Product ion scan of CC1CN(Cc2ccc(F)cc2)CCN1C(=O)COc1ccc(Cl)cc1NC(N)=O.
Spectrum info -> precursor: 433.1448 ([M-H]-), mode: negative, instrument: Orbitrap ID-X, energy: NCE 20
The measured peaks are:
41.9981 634 CNO-
154.0061 418
182.0008 999
433.1435 135 C21H23ClFN4O3-
